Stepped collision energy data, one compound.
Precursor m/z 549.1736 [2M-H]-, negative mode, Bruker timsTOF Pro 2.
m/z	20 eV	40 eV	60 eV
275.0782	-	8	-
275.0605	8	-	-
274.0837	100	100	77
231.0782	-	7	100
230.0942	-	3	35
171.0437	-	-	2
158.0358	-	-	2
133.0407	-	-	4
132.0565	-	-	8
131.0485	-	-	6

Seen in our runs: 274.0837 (C13H12N3O4-) tops the low-energy scan, 231.0782 (C12H11N2O3-) tops the high-energy scan.
Question: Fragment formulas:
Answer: 274.0837 C13H12N3O4-; 231.0782 C12H11N2O3-; 230.0942 C12H12N3O2-
Question: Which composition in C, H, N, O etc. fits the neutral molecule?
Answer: C13H13N3O4
Question: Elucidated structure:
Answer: O=C(Nc1cccc(-c2noc(=O)[nH]2)c1)C1CCCO1
